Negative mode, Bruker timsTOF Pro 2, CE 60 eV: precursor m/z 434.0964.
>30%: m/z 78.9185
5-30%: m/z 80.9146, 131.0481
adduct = [M+HCOO]-
formula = C20H24BrNO2
fragments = 78.9185 Br-
groups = amide; alcohol; benzene ring; aryl bromide
smiles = Cc1cc(CCC(=O)NC(C)C(O)Cc2ccccc2)ccc1Br
